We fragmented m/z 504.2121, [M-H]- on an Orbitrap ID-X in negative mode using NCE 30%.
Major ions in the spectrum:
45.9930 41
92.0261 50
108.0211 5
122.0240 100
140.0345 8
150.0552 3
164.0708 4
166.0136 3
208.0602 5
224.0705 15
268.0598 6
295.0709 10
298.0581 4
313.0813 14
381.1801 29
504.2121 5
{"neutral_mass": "505.2213", "precursor_ion": "C28H30N3O6-", "fragments": "381.1801 C22H25N2O4-; 122.0240 C6H4NO2-; 45.9930 NO2-", "formula": "C28H31N3O6", "rdbe": "15", "class": "Benzylpiperidines", "groups": "ester, methoxy, tertiary amine, nitro, benzene ring, piperidine", "name": "Benidipine", "smiles": "COC(=O)C1=C(C)NC(C)=C(C(=O)OC2CCCN(Cc3ccccc3)C2)C1c1cccc([N+](=O)[O-])c1"}
